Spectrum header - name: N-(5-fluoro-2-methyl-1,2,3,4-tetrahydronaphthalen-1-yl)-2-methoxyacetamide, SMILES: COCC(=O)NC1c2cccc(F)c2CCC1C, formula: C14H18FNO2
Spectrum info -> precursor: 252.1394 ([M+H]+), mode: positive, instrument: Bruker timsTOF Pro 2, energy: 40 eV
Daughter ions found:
163.093 100
135.061 91
109.045 57
123.061 32
148.069 26
115.055 13
161.077 12
134.053 11
133.045 10
147.061 7
121.045 6
128.062 6
143.086 5
146.053 4
103.055 4
90.055 3
CCS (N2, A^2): 234.0
